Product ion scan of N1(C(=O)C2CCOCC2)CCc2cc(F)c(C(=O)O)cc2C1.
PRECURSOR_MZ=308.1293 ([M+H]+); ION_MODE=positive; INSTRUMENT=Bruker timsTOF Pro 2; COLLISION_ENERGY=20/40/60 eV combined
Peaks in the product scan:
low (<5%): 113.0599 [C6H9O2+]. mid (5-30%): 85.0653 [C5H9O+], 115.0545 [C9H7+], 130.0654 [C9H8N+], 133.0452 [C9H6F+], 135.0608 [C9H8F+], 160.0560 [C10H7FN+], 178.0666 [C10H9FNO+], 222.0563 [C11H9FNO3+], 290.1192 [C16H17FNO3+]. high (>30%): 196.0772 [C10H11FNO2+], 308.1298 [C16H19FNO4+].
Collision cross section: 173.6
